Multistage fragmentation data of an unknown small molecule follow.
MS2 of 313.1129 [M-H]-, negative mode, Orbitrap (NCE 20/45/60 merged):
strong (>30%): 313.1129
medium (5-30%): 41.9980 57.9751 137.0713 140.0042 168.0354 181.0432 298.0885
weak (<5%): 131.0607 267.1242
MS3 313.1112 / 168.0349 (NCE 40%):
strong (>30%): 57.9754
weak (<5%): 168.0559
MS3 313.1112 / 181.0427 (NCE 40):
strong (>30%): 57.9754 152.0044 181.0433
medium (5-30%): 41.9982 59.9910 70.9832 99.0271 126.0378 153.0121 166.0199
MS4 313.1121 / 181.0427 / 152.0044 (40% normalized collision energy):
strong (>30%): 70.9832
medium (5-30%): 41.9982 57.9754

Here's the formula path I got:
C16H17N4OS-, minus C8H8N2 gives C8H9N2OS-, minus C2H5 gives C6H4N2OS-
Question: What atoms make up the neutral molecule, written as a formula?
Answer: C16H18N4OS
Question: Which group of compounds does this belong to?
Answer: Organoheterocyclic compounds / Benzimidazoles
Question: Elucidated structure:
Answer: n1c(SCc2nc3ccccc3n2C)[nH]c(CCC)cc1=O
